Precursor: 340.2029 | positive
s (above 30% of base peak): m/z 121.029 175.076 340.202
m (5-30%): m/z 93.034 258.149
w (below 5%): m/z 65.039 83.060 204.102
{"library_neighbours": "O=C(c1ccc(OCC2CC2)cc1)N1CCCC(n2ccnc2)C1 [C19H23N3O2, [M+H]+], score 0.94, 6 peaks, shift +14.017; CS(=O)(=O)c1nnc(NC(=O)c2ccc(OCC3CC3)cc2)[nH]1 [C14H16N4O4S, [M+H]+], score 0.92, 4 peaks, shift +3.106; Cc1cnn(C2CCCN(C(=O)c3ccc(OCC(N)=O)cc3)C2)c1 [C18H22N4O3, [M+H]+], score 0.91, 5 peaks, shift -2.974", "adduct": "[M+H]+", "candidate_formulas": "C11H27FN7O2P (+2.5 ppm), C20H25N3O2 (+2.8 ppm), C14H27F2N3O4 (-3.9 ppm), C10H23F2N9O2 (+4.0 ppm); 29 CHNOPSFCl formulas within 10 ppm", "formula": "C20H25N3O2", "fragments": "258.149 C16H20NO2+, 175.076 C11H11O2+, 121.029 C7H5O2+, 93.034 C6H5O+", "smiles": "C1CC1COc1ccc(C(=O)N2CCCC(n3ccnc3C)C2)cc1", "instrument": "Bruker timsTOF Pro 2", "collision_energy": "20/40/60 eV combined", "ccs": "193.8"}
